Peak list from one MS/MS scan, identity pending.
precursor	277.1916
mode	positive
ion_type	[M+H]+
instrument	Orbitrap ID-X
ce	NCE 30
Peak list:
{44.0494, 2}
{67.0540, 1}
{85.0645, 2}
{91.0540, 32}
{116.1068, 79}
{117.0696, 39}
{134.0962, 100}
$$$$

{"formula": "C16H24N2O2", "groups": "amide; primary amine; benzene ring", "smiles": "CN(C(=O)C(N)CCc1ccccc1)C1CCOCC1"}
